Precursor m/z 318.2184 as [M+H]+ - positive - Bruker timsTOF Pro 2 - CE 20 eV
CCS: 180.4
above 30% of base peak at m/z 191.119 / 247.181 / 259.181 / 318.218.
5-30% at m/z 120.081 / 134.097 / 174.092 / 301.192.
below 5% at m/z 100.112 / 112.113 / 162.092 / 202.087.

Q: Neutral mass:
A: 317.2103
Q: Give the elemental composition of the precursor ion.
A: C18H28N3O2+
Q: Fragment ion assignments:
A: 301.192 C18H25N2O2+, 259.181 C16H23N2O+, 247.181 C15H23N2O+, 191.119 C11H15N2O+, 174.092 C11H12NO+, 134.097 C9H12N+, 120.081 C8H10N+, 112.113 C7H14N+
Q: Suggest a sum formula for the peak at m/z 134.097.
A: C9H12N+
Q: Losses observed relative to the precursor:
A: H3N (ammonia) to 301.192
Q: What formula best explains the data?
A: C18H27N3O2
Q: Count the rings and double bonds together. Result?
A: 7
Q: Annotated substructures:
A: amide, aniline nitrogen, benzene ring, piperidine
Q: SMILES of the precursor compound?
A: Cc1cccc(N(CCC(N)=O)CC(=O)N2CCC(C)CC2)c1
